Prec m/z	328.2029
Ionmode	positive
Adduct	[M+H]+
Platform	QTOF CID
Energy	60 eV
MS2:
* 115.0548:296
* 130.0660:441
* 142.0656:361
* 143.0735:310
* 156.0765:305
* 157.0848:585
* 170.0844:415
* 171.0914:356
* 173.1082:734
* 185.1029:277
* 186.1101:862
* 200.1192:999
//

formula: C19H25N3O2
precursor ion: C19H26N3O2+
smiles: c12ccccc1c(CNC(=O)CC1CCOCC1)cc(N(C)C)n2
